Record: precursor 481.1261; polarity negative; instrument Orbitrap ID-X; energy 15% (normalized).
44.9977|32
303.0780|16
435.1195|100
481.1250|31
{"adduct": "[M+HCOO]-", "formula": "C22H25ClO7", "precursor_ion": "C23H26ClO9-", "class": "Benzenoids > Benzene and substituted derivatives > Diphenylmethanes", "name": "Ertugliflozin", "smiles": "O1CC2(CO)OC1(c1ccc(Cl)c(Cc3ccc(OCC)cc3)c1)C(O)C(O)C2O"}
